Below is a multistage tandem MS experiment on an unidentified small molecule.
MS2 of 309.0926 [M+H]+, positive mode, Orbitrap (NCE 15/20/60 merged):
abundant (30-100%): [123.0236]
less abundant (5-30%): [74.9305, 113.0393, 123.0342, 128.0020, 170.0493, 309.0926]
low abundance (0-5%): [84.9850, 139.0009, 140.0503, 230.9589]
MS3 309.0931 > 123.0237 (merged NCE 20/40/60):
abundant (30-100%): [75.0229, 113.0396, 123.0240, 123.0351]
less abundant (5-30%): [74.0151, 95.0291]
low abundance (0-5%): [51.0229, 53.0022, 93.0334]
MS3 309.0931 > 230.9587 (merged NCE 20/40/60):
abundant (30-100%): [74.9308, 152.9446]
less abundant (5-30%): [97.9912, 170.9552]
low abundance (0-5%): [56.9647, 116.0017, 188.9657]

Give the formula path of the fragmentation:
C12H14FN6OS+ -(C5H10N6S)-> C7H4FO+
{"formula": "C12H13FN6OS", "smiles": "CCCn1nnc(NC(=S)NC(=O)c2ccc(F)cc2)n1"}
